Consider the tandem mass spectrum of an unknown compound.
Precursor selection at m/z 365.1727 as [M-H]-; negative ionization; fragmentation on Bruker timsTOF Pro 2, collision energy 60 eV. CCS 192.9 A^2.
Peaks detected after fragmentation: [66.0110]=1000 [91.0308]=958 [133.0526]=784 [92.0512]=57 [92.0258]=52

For [M-H]- the neutral molecule weighs 365.1727 + 1.0073 = 366.1800.
How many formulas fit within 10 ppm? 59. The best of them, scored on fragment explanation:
C14H23ClN10 +1.1 ppm, 100%
C19H22N6O2 -1.2 ppm, 100%
C18H26N2O6 +2.4 ppm, 100%
Fragment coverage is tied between C19H22N6O2 and C14H23ClN10; the assignment is C19H22N6O2 (-1.2 ppm, RDBE 12).
Proposed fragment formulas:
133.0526 C6H5N4-, loss of C13H16N2O2
92.0512 C6H6N-, loss of C13H15N5O2
Explained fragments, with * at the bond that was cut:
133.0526 *c1nc2nccc(C)n2n1
92.0512 *Nc1cccc(*)c1
Result: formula C19H22N6O2, SMILES CCC(C)C(=O)Nc1cccc(CNC(=O)c2nc3nccc(C)n3n2)c1
